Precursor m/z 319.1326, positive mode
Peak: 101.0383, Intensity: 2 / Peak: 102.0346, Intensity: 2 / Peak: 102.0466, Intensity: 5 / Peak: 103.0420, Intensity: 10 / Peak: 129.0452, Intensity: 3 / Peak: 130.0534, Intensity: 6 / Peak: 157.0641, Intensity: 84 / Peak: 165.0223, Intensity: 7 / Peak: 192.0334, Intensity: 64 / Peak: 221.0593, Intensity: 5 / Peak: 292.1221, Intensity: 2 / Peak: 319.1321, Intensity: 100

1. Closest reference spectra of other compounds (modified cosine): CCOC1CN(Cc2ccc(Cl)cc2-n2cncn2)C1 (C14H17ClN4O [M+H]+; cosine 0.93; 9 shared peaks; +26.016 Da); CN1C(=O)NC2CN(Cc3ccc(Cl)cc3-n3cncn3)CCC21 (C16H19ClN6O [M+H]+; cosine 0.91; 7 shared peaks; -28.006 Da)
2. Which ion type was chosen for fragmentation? [M+H]+
3. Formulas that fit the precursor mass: C16H19ClN4O (+1.8 ppm), C12H24ClFO6 (+2.4 ppm), C18H19FO4 (-4.4 ppm), C9H22N2O10 (-6.7 ppm), C19H15FN4 (-8.6 ppm); 55 CHNOPSFCl formulas within 10 ppm
4. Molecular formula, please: C16H19ClN4O
5. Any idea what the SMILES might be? Clc1ccc(CN2CC(C3CCOC3)C2)c(-n2cncn2)c1
6. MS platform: Bruker timsTOF Pro 2
7. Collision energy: stepped 20/40/60 eV
8. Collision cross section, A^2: 175.8
